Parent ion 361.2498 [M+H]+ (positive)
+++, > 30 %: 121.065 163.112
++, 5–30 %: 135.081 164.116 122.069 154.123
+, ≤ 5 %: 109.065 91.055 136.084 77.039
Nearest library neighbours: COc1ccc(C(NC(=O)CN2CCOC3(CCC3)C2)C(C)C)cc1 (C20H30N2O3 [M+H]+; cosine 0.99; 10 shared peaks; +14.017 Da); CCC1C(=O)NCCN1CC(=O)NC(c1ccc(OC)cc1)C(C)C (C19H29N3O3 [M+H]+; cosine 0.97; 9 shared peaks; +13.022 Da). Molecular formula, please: C21H32N2O3. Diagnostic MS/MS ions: 91.055 = benzyl/tropylium. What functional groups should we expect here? amide, methoxy, tertiary amine, benzene ring, morpholine. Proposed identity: N-[1-(4-methoxyphenyl)-2-methylpropyl]-2-{6-oxa-9-azaspiro[4.5]decan-9-yl}acetamide. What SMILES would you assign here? C(C)(C)C(NC(=O)CN1CCOC2(CCCC2)C1)c1ccc(OC)cc1. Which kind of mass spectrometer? Bruker timsTOF Pro 2. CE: 40 eV. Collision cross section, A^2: 195.0.
